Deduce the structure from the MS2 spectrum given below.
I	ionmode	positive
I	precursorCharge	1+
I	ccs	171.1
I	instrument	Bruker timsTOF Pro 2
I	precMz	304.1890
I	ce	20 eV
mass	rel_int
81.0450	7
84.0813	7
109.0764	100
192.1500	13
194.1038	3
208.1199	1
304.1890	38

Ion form [M+H]+; neutral M computed as 304.1890 - 1.0073 = 303.1817.
How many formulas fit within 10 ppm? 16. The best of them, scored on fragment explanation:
C11H22FN7O2 -0.6 ppm, 97%
C12H26N5O2P -2.3 ppm, 97%
C14H21N7O +3.2 ppm, 100%
C11H25N7OS -7.9 ppm, 97%
Tie-break: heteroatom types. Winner C14H21N7O (+3.2 ppm, RDBE 8); runner-up C11H22FN7O2 needs more element kinds.
Breaking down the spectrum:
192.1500 C11H18N3+, loss of C3H4N4O
109.0764 C6H9N2+, loss of C8H13N5O
84.0813 C5H10N+, loss of C9H12N6O; tetrahydropyridinium (piperidine type)
81.0450 C4H5N2+, loss of C10H17N5O
Annotated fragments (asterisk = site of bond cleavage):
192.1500 *C1CCCN(Cc2ccnn2CC)C1
109.0764 *Cc1ccnn1CC
84.0813 *C1CCCN(*)C1
Formula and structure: C14H21N7O; CCn1nccc1CN1CCCC(n2cnc(C(N)=O)n2)C1
